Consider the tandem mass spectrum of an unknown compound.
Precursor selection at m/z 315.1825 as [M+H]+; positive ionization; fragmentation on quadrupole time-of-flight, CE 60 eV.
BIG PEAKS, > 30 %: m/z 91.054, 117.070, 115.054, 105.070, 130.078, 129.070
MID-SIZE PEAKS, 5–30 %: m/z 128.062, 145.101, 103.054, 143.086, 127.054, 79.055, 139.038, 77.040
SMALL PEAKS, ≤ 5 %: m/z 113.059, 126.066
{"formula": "C17H22N4O2", "smiles": "c1cccc2c1CCCC(NC(=O)Nc1cn(C)nc1OC)C2"}
